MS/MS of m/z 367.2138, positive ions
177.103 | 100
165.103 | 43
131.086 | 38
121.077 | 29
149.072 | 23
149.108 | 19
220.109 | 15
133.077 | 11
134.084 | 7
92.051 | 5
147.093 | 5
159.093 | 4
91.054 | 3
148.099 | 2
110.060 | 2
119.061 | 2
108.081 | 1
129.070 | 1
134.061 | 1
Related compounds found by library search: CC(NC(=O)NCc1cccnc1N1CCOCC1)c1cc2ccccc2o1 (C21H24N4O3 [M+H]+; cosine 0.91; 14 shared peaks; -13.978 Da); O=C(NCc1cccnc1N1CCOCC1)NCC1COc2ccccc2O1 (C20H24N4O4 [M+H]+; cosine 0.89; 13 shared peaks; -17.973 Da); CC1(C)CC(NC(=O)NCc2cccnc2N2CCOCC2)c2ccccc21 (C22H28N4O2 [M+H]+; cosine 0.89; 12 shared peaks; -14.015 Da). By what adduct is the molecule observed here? [M+H]+. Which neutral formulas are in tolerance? C21H26N4O2 (+2.6 ppm), C18H30ClF3N2 (+4.3 ppm), C13H31ClN8S (-4.3 ppm); 41 CHNOPSFCl formulas within 10 ppm. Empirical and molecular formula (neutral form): C21H26N4O2. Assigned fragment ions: 177.103 C10H13N2O+; 165.103 C9H13N2O+; 149.072 C8H9N2O+; 131.086 C10H11+; 121.077 C7H9N2+. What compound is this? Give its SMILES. O=C(NCc1cccnc1N1CCOCC1)NC1CCCc2ccccc21. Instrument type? Bruker timsTOF Pro 2. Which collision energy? 40 eV. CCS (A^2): 193.4.
